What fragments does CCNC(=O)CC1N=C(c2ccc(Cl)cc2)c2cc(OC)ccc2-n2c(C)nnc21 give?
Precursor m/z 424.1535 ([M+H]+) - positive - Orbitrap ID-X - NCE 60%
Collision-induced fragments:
strong (>30%): 109.0504 269.0475 270.0671 285.0789 295.0725 310.0740 311.0819 337.0849
medium (5-30%): 137.0148 201.0892 242.0599 268.0521 275.1055 302.1159 323.0670 338.0919
